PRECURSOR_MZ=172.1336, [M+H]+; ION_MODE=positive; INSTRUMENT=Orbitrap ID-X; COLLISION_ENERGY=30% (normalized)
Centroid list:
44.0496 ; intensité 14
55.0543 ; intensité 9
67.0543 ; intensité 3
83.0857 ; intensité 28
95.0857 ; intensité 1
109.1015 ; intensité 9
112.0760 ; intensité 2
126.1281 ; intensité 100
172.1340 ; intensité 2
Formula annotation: C9H17NO2
Inferred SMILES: NC(CC1CCCCC1)C(=O)O
